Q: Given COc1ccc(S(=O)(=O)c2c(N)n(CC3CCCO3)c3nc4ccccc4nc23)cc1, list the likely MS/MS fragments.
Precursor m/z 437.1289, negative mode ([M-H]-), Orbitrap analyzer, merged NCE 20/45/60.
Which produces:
63.9618[107] "O2S-"
155.9877[62]
171.0112[1000] "C7H7O3S-"
182.0587[50]
193.0509[199]
197.0457[42]
206.0588[93]
207.0665[68]
239.1054[259]
265.1083[540] "C15H13N4O-"
273.0769[68]
274.0850[43]
338.0469[46]
353.0703[346] "C17H13N4O3S-"
357.1347[47]
437.1289[962] "C22H21N4O4S-"
